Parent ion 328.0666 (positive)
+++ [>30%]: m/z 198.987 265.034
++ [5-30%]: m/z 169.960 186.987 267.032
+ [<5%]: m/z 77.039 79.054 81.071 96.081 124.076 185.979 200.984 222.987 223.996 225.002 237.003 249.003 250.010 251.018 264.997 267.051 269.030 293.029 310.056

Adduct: [M+H]+
Neutral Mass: 327.0582
Formula: C13H18BrN3O2
Name: 2-[1-(5-bromo-3-methylpyridin-2-yl)-3-hydroxypiperidin-3-yl]acetamide
Smiles: Cc1cc(Br)cnc1N1CCCC(O)(CC(N)=O)C1
Instrument: Bruker timsTOF Pro 2
Collision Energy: 40 eV
Ccs: 164.2
